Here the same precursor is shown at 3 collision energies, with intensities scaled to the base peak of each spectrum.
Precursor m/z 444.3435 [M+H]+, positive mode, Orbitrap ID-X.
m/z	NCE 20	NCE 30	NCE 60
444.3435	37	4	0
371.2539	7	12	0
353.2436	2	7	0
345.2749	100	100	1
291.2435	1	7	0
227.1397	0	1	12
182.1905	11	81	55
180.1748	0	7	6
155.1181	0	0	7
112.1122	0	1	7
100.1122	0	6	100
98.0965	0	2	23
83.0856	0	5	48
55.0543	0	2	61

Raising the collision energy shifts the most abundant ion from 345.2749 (C18H37N2O4+) to 100.1122 (C6H14N+).
Question: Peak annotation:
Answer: 371.2539 C19H35N2O5+, 345.2749 C18H37N2O4+, 182.1905 C12H24N+, 100.1122 C6H14N+, 98.0965 C6H12N+, 83.0856 C6H11+, 55.0543 C4H7+
Question: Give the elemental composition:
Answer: C23H45N3O5
Question: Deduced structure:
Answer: CC(C)(C)NC(=O)N(CCCCCCN1CC(O)C(O)C(O)C1CO)C1CCCCC1
